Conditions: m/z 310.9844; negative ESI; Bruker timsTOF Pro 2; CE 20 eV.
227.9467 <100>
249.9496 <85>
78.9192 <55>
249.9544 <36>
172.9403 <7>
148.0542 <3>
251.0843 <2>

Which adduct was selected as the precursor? [M-H]-
Chemical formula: C12H10BrFN2O2
What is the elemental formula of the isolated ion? C12H9BrFN2O2-
Give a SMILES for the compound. Cc1cc(C(=O)NCc2cc(Br)ccc2F)on1
